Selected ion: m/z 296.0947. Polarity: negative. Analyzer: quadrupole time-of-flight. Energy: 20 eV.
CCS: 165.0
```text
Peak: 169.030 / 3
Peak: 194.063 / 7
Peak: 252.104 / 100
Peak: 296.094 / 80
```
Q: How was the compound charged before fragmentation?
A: [M-H]-
Q: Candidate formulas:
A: C14H16FNO5 (+2.4 ppm), C7H14ClF2N9 (-3.0 ppm), C14H19NO4S (-5.1 ppm), C13H17FN3O2P (-7.6 ppm), C15H15N5S (-9.6 ppm); 32 CHNOPSFCl formulas within 10 ppm
Q: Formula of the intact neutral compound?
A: C14H16FNO5
Q: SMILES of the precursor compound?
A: O=C(c1ccc(F)c(OC)c1)N1CCOCC1CC(=O)O
